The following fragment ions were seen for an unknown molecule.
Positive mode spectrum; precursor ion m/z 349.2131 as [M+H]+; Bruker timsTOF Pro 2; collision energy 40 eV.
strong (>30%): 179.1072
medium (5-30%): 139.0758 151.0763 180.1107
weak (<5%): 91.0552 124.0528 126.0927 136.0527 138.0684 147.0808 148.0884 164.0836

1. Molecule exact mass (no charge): 348.2049
2. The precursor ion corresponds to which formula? C19H29N2O4+
3. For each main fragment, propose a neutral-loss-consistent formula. 179.1072 C11H15O2+; 164.0836 C10H12O2+; 147.0808 C10H11O+; 139.0758 C8H11O2+
4. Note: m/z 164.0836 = C10H12O2+
5. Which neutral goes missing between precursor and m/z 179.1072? C8H14N2O2
6. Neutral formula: C19H28N2O4
7. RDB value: 7
8. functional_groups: amide; lactam; methoxy; benzene ring
9. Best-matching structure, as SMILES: COc1ccc(C(C)(C)C(=O)NC2CCC(=O)NC2(C)C)cc1OC
